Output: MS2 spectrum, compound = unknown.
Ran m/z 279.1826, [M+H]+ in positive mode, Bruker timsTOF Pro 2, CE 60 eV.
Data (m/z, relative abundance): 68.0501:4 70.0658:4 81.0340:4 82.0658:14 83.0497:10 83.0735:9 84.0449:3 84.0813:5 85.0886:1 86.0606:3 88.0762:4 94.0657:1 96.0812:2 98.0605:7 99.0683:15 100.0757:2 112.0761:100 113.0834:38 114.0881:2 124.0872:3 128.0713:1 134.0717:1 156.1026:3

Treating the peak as [M+H]+ leaves a neutral of 279.1826 - 1.0073 = 278.1753 Da.
Formula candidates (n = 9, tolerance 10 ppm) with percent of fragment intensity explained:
C12H27N2O3P -2.2 ppm, 97%
C14H22N4O2 +3.8 ppm, 100%
C9H20F2N8 -9.3 ppm, 98%
Explained-intensity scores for C14H22N4O2 and C9H20F2N8 are indistinguishable; the molecular formula is C14H22N4O2 (+3.8 ppm, RDBE 6).
Main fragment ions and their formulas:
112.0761 C6H10NO+, loss of C8H13N3O
98.0605 C5H8NO+, loss of C9H15N3O
83.0735 C5H9N+, loss of C9H14N3O2
83.0497 C5H7O+, loss of C9H16N4O
82.0658 C5H8N+, loss of C9H15N3O2
Fragmentation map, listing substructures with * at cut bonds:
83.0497 *CC1(*)CCOC1
So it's Cn1c(CN2CCOCC23CCOC3)nnc1C1CC1, which fits C14H22N4O2.
